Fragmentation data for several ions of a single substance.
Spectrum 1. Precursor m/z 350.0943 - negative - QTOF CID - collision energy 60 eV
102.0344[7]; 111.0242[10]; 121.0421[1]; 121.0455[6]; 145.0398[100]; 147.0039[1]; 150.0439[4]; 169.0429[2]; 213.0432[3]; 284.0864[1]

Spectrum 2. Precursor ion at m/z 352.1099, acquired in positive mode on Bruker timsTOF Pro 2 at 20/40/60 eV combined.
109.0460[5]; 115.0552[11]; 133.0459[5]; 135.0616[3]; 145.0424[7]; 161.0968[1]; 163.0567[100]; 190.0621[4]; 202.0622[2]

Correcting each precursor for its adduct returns 351.1016 from 350.0943 as [M-H]-, 351.1026 from 352.1099 as [M+H]+.
formula: C19H14FN3O3
fragments: from the [M+H]+ precursor, 163.0567 C10H8FO+; 135.0616 C9H8F+; 133.0459 C9H6F+; 109.0460 C7H6F+
smiles: Cc1c(CNC(=O)c2nc3ccccc3c(=O)[nH]2)oc2ccc(F)cc12
